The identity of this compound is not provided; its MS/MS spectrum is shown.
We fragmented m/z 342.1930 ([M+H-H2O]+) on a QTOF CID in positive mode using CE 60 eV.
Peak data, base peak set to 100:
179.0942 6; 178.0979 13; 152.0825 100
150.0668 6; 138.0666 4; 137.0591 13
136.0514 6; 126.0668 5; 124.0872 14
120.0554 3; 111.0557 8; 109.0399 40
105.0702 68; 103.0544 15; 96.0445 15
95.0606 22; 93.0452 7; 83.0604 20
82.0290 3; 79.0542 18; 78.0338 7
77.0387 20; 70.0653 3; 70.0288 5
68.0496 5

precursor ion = C18H24N5O2+
fragments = 152.0825 C7H10N3O+; 109.0399 C5H5N2O+; 96.0445 C5H6NO+; 95.0606 C5H7N2+; 83.0604 C4H7N2+
formula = C18H25N5O3
rdbe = 9
groups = amide; lactam; pyrazole
smiles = CCN1C(=O)CCC(C(=O)N(C)Cc2cc(C)on2)C1c1ccnn1C
